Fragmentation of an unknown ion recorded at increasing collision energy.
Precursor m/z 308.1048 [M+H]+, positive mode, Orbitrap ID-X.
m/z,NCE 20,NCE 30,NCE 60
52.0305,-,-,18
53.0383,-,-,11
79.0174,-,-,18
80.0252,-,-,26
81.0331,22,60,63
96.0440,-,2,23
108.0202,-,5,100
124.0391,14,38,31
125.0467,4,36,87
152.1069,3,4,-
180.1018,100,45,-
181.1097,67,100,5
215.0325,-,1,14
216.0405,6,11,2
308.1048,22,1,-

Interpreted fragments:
181.1097 C10H15NO2+, 180.1018 C10H14NO2+, 125.0467 C6H7NO2+, 124.0391 C6H6NO2+, 96.0440 C5H6NO+, 81.0331 C5H5O+, 79.0174 C5H3O+, 53.0383 C4H5+
State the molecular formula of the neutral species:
C16H18ClNO3
SMILES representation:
CCC(C)NC(=O)c1ccc(COc2ccc(Cl)cc2)o1
